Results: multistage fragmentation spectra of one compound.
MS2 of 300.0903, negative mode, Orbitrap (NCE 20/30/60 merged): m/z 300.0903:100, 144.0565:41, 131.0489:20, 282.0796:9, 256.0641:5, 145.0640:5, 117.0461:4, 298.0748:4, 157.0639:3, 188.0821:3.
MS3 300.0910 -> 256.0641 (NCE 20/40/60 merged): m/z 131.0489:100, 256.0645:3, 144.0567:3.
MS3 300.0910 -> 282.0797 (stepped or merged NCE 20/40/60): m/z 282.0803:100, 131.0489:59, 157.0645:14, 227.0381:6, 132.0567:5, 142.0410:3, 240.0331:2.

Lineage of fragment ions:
C16H15ClN3O- -(C2H4O)-> C14H11ClN3-
C16H15ClN3O- -(H2O)-> C16H13ClN3-
{"adduct": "[M-H]-", "formula": "C16H16ClN3O", "smiles": "OCCNc1nc2ccccc2n1Cc1cccc(Cl)c1"}
